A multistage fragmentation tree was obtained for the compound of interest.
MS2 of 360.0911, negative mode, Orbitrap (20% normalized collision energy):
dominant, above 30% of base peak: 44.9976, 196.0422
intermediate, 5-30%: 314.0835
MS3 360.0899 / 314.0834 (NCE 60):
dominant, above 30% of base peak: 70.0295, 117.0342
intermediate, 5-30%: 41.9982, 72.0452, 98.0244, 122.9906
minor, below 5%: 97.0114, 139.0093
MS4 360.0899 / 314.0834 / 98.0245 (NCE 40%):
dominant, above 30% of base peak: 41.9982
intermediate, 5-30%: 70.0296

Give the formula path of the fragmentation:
C18H18NO5S-, minus CH2O2 gives C17H16NO3S-, minus C13H12OS gives C4H4NO2-
1. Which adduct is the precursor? [M+HCOO]-
2. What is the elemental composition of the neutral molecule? C17H17NO3S
3. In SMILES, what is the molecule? CC(O)(CNC(=O)Cc1ccsc1)c1cc2ccccc2o1
